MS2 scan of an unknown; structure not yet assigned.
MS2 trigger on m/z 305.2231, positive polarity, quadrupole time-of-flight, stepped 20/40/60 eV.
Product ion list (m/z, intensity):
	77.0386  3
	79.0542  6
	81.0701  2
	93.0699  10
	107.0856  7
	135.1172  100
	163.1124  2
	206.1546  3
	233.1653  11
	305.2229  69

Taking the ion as [M+H-H2O]+, the neutral mass is 305.2231 + 17.0033 = 322.2264 Da.
Of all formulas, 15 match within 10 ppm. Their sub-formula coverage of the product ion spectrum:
C18H30N2O3 +2.3 ppm, 100%
C12H31N6O2P +5.5 ppm, 97%
C11H27FN8O2 +7.1 ppm, 97%
Going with C18H30N2O3 here - most fragments fit it, +2.3 ppm off, RDBE 5.
My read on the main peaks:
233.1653 C14H21N2O+, loss of C4H8O
135.1172 C10H15+, loss of C8H14N2O2
107.0856 C8H11+, loss of C10H18N2O2
93.0699 C7H9+, loss of C11H20N2O2
79.0542 C6H7+, loss of C12H22N2O2
Output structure C(=O)(NC(C)(C)CO)C(C)NC(=O)C12CC3CC(CC(C3)C1)C2, formula C18H30N2O3.
